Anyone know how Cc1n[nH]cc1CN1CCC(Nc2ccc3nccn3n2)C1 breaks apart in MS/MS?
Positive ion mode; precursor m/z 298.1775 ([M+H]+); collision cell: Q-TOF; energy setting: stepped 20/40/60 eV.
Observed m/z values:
(95.061) 44 = C5H7N2+; (120.056) 10 = C6H6N3+; (135.067) 13 = C6H7N4+; (161.083) 9 = C8H9N4+; (175.099) 4 = C9H11N4+
(176.095) 3 = C8H10N5+; (187.099) 3 = C10H11N4+; (204.125) 100 = C10H14N5+; (298.178) 18 = C15H20N7+
CCS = 177.3
